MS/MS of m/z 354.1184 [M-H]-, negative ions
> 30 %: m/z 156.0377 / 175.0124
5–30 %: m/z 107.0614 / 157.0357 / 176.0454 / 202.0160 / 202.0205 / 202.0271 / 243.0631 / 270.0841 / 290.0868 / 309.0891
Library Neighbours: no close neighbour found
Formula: C15H16F3N5O2
Fragments: 176.0454 C8H6N3O2-, 156.0377 C6H4F2N3-, 107.0614 C6H7N2-
Smiles: FC(F)(F)c1cnc(CNC(=O)c2n[nH]c3c2CC(C)OC3C)nc1
Instrument: Bruker timsTOF Pro 2
Collision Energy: 40 eV
Ccs: 195.3
